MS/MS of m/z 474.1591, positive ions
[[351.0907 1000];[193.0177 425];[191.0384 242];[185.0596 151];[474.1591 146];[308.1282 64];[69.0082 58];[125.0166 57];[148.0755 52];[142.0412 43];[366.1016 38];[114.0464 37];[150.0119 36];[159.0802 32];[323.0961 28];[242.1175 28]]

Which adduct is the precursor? [M+H]+. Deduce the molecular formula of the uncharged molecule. C25H23N5O3S. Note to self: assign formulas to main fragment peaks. 351.0907 C18H15N4O2S+, 308.1282 C19H18NO3+, 185.0596 C12H9O2+, 148.0755 C9H10NO+, 142.0412 C10H6O+. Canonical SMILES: COc1ccc(NC(=O)C2=C(C)Nc3nc(-c4cccs4)nn3C2c2ccccc2OC)cc1. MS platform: Orbitrap ID-X, MSn scans merged into one pseudo-MS2. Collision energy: merged NCE 20/30/40/60.
